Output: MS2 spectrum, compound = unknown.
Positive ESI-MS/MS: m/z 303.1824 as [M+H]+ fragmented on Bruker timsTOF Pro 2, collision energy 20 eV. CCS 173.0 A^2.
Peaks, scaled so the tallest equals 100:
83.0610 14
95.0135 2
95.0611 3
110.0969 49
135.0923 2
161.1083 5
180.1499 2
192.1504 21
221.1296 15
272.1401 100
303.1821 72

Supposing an [M+H]+ ion, M works out to 303.1824 - 1.0073 = 302.1751 Da.
Even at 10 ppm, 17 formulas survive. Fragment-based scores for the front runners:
C13H23FN4O3 -1.0 ppm, 91%
C16H22N4O2 +2.8 ppm, 100%
C11H23ClN8 +5.6 ppm, 97%
C9H19FN10O +7.9 ppm, 99%
Checked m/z 95.0135 again - fits C5H3O2+ under C16H22N4O2, nothing fits under C9H19FN10O.
With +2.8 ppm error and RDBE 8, C16H22N4O2 fits the fragments better than the alternatives.
Identify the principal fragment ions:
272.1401 C15H18N3O2+, loss of methylamine (CH5N)
221.1296 C12H17N2O2+, loss of C4H6N2
192.1504 C11H18N3+, loss of C5H5NO2
110.0969 C7H12N+, loss of C9H11N3O2
83.0610 C4H7N2+, loss of C12H16N2O2
We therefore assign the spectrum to CN1CCCC(CNC(=O)c2ccoc2)C1c1cncn1C, a compound of formula C16H22N4O2.
